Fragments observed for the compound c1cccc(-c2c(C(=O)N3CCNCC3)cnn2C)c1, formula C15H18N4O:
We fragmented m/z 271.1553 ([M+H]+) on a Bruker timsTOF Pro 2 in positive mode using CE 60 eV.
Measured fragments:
strong (>30%): 77.040 [C6H5+] 103.055 116.050 128.063 142.053 [C9H6N2+] 185.072 [C11H9N2O+]
medium (5-30%): 114.047 130.030
